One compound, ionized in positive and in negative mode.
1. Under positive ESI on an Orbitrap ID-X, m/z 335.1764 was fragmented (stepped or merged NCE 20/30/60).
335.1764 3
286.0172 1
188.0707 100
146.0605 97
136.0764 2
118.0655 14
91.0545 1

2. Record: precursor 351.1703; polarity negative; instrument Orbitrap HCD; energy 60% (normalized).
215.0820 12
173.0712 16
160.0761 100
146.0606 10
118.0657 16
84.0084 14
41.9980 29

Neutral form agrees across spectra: 352.1797 from 335.1764 as [M+H-H2O]+, 352.1776 from 351.1703 as [M-H]-.
1. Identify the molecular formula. C21H24N2O3
2. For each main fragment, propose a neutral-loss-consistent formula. from the [M+H-H2O]+ precursor, 188.0707 C11H10NO2+; 146.0605 C9H8NO+; 118.0655 C8H8N+
3. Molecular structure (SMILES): C(NC(=O)c1ccc2c(c1)CCN2C(C)=O)C(O)c1cc(C)cc(C)c1
